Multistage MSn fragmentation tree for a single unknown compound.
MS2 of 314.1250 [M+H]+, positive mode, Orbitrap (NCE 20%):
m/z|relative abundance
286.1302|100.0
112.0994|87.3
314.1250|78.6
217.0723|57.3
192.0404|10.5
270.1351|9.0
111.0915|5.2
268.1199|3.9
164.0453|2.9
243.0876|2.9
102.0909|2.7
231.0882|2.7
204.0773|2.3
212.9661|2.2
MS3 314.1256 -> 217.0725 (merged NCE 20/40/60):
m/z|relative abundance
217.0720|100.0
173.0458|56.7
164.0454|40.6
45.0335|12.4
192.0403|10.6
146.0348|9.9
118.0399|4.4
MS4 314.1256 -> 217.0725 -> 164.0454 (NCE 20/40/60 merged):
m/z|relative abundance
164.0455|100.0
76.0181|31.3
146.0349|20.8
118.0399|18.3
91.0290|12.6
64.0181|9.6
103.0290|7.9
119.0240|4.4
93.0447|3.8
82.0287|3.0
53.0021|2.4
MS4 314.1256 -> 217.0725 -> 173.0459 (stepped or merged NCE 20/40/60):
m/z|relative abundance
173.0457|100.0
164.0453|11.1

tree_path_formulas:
C15H16N5O3+ -(C5H7NO)-> C10H9N4O2+ -(C3H3N)-> C7H6N3O2+
C15H16N5O3+ -(C5H7NO)-> C10H9N4O2+ -(C2H4O)-> C8H5N4O+
MolecularFormula:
C15H15N5O3
Tentative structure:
n1cc2[nH]cnc(=O)c2cc1C(=O)N1CCN(C2CC2)C(=O)C1
